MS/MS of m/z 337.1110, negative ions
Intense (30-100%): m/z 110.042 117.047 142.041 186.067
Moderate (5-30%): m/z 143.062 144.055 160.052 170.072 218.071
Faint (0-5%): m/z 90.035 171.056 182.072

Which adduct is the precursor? [M-H]-. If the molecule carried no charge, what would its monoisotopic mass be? 338.1179. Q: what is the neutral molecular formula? C18H15FN4O2. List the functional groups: amide, lactam, benzene ring, pyrazole, aryl fluoride. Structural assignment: O=C(NC1CCN(c2ccccc2F)C1=O)c1cccc2cn[nH]c12. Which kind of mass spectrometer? Bruker timsTOF Pro 2. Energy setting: 40 eV. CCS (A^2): 179.5.
